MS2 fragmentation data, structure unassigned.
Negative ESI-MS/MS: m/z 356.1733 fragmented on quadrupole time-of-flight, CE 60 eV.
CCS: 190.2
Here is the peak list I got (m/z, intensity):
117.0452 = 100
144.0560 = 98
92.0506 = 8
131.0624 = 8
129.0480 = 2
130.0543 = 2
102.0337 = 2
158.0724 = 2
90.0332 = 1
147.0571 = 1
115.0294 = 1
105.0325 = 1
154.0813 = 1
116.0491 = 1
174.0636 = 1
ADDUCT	[M-H]-
FORMULA	C18H23N5O3
SMILES	CN(C)C(=O)C1CCC(C(=O)O)N(Cc2ncn(-c3ccccc3)n2)C1
NAME	5-(dimethylcarbamoyl)-1-[(1-phenyl-1H-1,2,4-triazol-3-yl)methyl]piperidine-2-carboxylic acid
